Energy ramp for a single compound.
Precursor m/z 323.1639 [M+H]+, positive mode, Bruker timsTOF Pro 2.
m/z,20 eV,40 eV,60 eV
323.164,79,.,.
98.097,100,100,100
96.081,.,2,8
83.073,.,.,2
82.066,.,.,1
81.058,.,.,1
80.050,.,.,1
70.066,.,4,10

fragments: 98.097 C6H12N+; 70.066 C4H8N+
formula: C16H23ClN4O
smiles: CN1CCCC(N2CCN(C(=O)c3cc(Cl)ccn3)CC2)C1
